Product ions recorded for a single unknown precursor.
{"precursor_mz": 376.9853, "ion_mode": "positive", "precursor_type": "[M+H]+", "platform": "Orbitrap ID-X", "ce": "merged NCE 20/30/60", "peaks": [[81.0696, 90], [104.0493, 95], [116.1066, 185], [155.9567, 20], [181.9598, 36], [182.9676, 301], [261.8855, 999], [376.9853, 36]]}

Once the [M+H]+ adduct is accounted for, M = 376.9853 - 1.0073 = 375.9780 Da.
Elemental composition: C13H18Br2N2O, -1.5 ppm, RDBE 5.
Proposed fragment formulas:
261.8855 C7H6Br2N+, loss of C6H13NO
182.9676 C7H6BrN+, loss of C6H13BrNO
181.9598 C7H5BrN+, loss of C6H14BrNO
116.1066 C6H14NO+, loss of C7H5Br2N
81.0696 C6H9+, loss of C7H10Br2N2O
Fragment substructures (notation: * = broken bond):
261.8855 *Cc1cc(Br)cc(Br)c1N
116.1066 *NC1CCC(O)CC1
81.0696 *C1CCC(*)CC1
In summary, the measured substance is Nc1c(Br)cc(Br)cc1CNC1CCC(O)CC1, of composition C13H18Br2N2O.
